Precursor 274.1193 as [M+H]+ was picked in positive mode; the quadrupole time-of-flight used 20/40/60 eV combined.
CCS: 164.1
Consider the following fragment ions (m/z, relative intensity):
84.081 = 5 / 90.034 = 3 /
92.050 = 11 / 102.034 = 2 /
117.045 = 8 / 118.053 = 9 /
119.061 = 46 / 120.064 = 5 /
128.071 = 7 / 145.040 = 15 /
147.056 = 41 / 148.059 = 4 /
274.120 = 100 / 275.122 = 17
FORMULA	C14H15N3O3
SMILES	C(=O)(c1c[nH]c2ncccc12)N1CCCC(C(=O)O)C1
